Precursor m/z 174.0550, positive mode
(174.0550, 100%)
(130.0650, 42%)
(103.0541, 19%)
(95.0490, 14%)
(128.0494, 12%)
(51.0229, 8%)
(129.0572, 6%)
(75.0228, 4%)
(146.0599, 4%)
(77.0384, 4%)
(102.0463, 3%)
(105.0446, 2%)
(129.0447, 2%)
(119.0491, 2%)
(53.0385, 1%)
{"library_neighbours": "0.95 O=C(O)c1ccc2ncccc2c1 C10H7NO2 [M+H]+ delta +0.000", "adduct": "[M+H]+", "formula": "C10H7NO2", "name": "Quinoline-5-carboxylic acid", "smiles": "O=C(O)c1cccc2ncccc12", "instrument": "Orbitrap ID-X, MSn scans merged into one pseudo-MS2", "collision_energy": "merged NCE 20/40/45/60"}
